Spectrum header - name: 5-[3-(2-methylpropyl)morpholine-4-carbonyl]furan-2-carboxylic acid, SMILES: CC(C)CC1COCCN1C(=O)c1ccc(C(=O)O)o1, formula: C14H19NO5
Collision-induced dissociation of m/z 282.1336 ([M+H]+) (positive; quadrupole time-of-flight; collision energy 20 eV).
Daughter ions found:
dominant [>30%]: 182.0452. intermediate [5-30%]: 139.0030, 200.0559, 282.1336. minor [<5%]: 83.0857, 183.0298.
